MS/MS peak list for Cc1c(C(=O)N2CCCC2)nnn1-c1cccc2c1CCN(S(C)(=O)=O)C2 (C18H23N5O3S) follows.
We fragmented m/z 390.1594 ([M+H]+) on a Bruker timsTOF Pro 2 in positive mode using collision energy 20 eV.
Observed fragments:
Intense (>30%): 98.0607 [C5H8NO+]	291.0799	293.0954	362.1531	390.1598 [C18H24N5O3S+]. Moderate (5-30%): 319.1354	320.1429	334.1569.
Collision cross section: 191.9
